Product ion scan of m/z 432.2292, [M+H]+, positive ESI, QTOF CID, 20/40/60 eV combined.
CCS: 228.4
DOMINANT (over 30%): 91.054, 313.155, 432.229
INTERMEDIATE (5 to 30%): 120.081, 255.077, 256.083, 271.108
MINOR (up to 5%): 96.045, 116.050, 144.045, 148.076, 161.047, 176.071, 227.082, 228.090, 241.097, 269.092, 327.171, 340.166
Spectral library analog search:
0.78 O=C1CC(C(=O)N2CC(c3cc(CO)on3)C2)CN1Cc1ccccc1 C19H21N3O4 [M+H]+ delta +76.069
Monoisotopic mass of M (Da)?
431.2209
Proposed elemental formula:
C26H29N3O3
Fragmentation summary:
313.155 C18H21N2O3+, 271.108 C15H15N2O3+, 255.077 C14H11N2O3+, 120.081 C8H10N+, 91.054 C7H7+
Which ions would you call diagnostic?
91.054 = benzyl/tropylium
Present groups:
methoxy, tertiary amine, benzene ring, pyrimidine
Top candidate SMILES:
CCCOc1ccc(C=Cc2nc3c(c(=O)[nH]2)CN(Cc2ccccc2)CC3)cc1OC
